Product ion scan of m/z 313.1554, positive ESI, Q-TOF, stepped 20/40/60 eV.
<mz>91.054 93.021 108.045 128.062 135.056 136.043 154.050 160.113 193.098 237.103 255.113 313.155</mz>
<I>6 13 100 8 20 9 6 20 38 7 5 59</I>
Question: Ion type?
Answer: [M+H]+
Question: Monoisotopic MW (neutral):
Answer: 312.1474
Question: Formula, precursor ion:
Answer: C18H21N2O3+
Question: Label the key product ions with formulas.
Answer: 193.098 C10H13N2O2+; 160.113 C11H14N+; 135.056 C7H7N2O+; 108.045 C6H6NO+; 93.021 C5H3NO+
Question: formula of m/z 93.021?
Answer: C5H3NO+
Question: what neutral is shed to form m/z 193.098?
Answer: C8H8O
Question: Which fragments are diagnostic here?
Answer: 91.054 = benzyl/tropylium
Question: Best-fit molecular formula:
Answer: C18H20N2O3
Question: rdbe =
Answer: 10
Question: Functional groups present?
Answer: amide, methoxy, benzene ring, pyridine, morpholine
Question: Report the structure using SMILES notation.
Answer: O1CC(C)N(C(=O)c2cc(OC)ccn2)CC1c1ccccc1
